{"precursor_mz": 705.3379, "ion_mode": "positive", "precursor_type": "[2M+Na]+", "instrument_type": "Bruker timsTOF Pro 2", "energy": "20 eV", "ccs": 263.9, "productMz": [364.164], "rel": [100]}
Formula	C19H23N3O3
